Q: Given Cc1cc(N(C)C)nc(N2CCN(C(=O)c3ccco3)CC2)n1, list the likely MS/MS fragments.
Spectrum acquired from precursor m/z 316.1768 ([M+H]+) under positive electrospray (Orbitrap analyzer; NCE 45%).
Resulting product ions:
strong (>30%): 95.012 [C5H3O2+] 138.055 [C7H8NO2+] 179.129 [C9H15N4+] 316.177 [C16H22N5O2+]
medium (5-30%): 70.065 [C4H8N+] 151.075 [C9H11O2+] 164.070 [C9H10NO2+] 176.118 [C10H14N3+] 205.145 [C11H17N4+] 273.135 [C14H17N4O2+] 298.167 [C16H20N5O+]
weak (<5%): 120.044 [C7H6NO+]
